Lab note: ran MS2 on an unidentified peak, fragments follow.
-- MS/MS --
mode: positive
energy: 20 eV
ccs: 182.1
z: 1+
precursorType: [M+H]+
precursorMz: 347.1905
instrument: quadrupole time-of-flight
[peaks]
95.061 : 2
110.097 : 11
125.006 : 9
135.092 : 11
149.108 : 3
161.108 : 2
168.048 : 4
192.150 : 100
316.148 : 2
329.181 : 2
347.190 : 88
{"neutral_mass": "346.1827", "fragments": "192.150 C11H18N3+, 168.048 C8H10NOS+, 135.092 C8H11N2+, 125.006 C6H5OS+, 110.097 C7H12N+", "formula": "C18H26N4OS", "groups": "amide; tertiary amine; piperidine; thiophene; pyrazole", "smiles": "Cc1ccsc1C(=O)N(C)CC1CCCN(C)C1c1cnn(C)c1"}
